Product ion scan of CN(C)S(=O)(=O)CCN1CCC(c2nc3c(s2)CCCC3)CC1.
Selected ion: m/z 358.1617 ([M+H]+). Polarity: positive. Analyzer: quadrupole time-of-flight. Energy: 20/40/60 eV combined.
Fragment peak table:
# high (>30%)
192.085 [C11H14NS+]	235.127 [C13H19N2S+]	249.142 [C14H21N2S+]	358.163 [C16H28N3O2S2+]
# mid (5-30%)
96.081 [C6H10N+]	110.097 [C7H12N+]	140.053 [C7H10NS+]	164.053 [C9H10NS+]	177.061 [C10H11NS+]	178.069 [C10H12NS+]	206.100 [C12H16NS+]	313.104 [C14H21N2O2S2+]
# low (<5%)
94.066 [C6H8N+]	152.053 [C8H10NS+]	166.069 [C9H12NS+]	180.085 [C10H14NS+]
CCS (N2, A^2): 179.4
